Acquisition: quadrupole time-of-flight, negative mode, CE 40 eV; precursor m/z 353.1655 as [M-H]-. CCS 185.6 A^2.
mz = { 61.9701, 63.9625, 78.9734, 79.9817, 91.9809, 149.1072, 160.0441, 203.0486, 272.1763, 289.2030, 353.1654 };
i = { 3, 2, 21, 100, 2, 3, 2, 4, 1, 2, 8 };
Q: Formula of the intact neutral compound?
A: C16H26N4O3S
Q: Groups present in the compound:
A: amide; sulfonamide; piperidine; pyrazole
Q: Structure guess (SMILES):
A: Cn1nc(C2CCCC2)cc1C(=O)N1CCCC(CS(N)(=O)=O)C1
Q: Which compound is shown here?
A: [1-(3-cyclopentyl-1-methyl-1H-pyrazole-5-carbonyl)piperidin-3-yl]methanesulfonamide
